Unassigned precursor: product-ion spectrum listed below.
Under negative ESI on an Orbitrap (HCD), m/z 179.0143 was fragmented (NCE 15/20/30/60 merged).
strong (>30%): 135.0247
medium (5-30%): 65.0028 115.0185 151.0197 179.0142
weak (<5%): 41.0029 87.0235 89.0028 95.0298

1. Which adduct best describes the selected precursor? [M-H]-
2. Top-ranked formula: C9H5FO3
3. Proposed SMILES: O=C(O)c1coc2ccc(F)cc12
